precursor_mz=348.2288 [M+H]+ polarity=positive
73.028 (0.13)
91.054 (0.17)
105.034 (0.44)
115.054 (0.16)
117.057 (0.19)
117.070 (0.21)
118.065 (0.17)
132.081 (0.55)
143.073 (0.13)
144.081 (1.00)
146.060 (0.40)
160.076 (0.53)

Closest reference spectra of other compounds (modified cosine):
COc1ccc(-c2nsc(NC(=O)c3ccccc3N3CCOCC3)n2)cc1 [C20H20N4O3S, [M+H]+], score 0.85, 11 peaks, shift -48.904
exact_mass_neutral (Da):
347.2209
Formula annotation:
C19H29N3O3
Structural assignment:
CC(C)(O)CN1CCN(C(=O)c2ccccc2N2CCOCC2)CC1
Instrument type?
Orbitrap ID-X
Energy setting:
NCE 60
